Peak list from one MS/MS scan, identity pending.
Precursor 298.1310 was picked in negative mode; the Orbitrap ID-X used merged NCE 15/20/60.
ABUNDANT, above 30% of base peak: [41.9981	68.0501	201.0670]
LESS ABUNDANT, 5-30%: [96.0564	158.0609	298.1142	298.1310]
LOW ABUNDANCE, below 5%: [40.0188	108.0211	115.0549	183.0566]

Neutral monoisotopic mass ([M-H]-): 298.1310 + 1.0073 = 299.1383 Da
The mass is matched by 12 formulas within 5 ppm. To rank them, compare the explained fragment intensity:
C15H17N5O2 +0.2 ppm, 100%
C7H19ClFN9O -0.8 ppm, 100%
C12H26FNO2S2 -2.1 ppm, 89%
C10H18ClN9 +3.0 ppm, 82%
C9H23Cl2N7 -3.1 ppm, 78%
Candidate C15H17N5O2 preferred (+0.2 ppm, RDBE 10); candidates such as C7H19ClFN9O achieve the same coverage only with more heteroatom kinds.
Subformula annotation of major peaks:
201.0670 C11H9N2O2-, loss of C4H7N3
158.0609 C10H8NO-, loss of C5H8N4O
96.0564 C4H6N3-, loss of C11H10N2O2
41.9981 CNO-, loss of C14H16N4O; cyanate
40.0188 C2H2N-, loss of C13H14N4O2
The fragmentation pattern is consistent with CCn1nncc1C(=O)N1Cc2ccccc2CC1C(N)=O, formula C15H17N5O2.
